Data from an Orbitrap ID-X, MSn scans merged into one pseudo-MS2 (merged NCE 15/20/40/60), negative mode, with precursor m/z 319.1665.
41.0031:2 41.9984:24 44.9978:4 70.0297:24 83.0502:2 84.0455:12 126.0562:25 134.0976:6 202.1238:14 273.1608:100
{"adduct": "[M+HCOO]-", "neutral_mass": "274.1681", "candidate_formulas": "C16H22N2O2 (+0.6 ppm), C9H22N8S (-1.9 ppm), C11H23ClN6 (+3.7 ppm); 4 CHNOPSFCl formulas within 5 ppm", "formula": "C16H22N2O2", "precursor_ion": "C17H23N2O4-", "fragments": "273.1608 C16H21N2O2-; 126.0562 C6H8NO2-; 70.0297 C3H4NO-", "neutral_losses": "CH2O2 (formic acid from the adduct) to 273.1608", "rdbe": "7", "smiles": "CCc1cc(NC(=O)C2(C)CCC(=O)NC2)ccc1C"}
